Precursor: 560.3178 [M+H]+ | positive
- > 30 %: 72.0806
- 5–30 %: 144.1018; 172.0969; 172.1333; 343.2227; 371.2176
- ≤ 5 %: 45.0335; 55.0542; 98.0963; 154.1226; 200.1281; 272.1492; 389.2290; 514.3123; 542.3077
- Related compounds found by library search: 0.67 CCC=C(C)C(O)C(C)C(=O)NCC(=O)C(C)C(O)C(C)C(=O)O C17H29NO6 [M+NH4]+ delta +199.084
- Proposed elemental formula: C26H45N3O10
- Assigned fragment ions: 371.2176 C18H31N2O6+, 343.2227 C17H31N2O5+, 172.1333 C9H18NO2+, 172.0969 C8H14NO3+, 144.1018 C7H14NO2+, 72.0806 C4H10N+, 55.0542 C4H7+
- Can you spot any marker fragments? 72.0806 = valine immonium
- What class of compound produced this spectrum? Organic acids and derivatives > Peptidomimetics > Depsipeptides
- What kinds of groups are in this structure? carboxylic acid; ester; amide; alcohol
- Predicted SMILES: CC(O)C(=O)NC(C(=O)OC(C(=O)NC(C(=O)OC(C)C(=O)NC(C(=O)O)C(C)C)C(C)C)C(C)C)C(C)C
- Which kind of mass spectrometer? Orbitrap ID-X, MSn scans merged into one pseudo-MS2
- Energy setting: merged NCE 15/20/40/60
